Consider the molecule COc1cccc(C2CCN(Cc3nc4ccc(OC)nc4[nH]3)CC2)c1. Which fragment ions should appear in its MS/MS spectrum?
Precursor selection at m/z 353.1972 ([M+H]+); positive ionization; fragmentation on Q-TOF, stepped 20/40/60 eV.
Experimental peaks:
70.066 3 C4H8N+
80.014 3
121.065 2 C8H9O+
133.065 7 C9H9O+
134.071 10 C7H8N3+
146.073 2 C8H8N3+
161.096 4 C11H13O+
162.067 100 C8H8N3O+
192.139 41 C12H18NO+
204.139 30 C13H18NO+
353.198 18 C20H25N4O2+
